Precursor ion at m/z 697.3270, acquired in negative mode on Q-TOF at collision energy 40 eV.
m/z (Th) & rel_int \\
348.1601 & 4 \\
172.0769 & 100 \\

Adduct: [2M-H]-
Formula: C22H23NO3
Fragments: 348.1601 C22H22NO3-, 172.0769 C11H10NO-
Groups: carboxylic acid, amide, benzene ring
Smiles: CCC(CNC(=O)C1C2Cc3ccccc3C21)(C(=O)O)c1ccccc1
